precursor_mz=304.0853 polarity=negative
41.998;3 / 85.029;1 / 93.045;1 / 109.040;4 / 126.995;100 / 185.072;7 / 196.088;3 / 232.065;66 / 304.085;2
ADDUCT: [M-H]-
CANDIDATE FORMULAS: C15H16ClN3O2 (-1.7 ppm), C13H20FNO2S2 (+2.1 ppm), C10H16ClF4N3O (+2.5 ppm); 24 CHNOPSFCl formulas within 5 ppm
FORMULA: C15H16ClN3O2
FRAGMENTS: 232.065 C12H11ClN3-, 126.995 C6H4ClO-
SMILES: Cc1cc(CNC(=O)C(C)Oc2cccc(Cl)c2)ncn1
INSTRUMENT: Orbitrap ID-X
COLLISION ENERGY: NCE 30
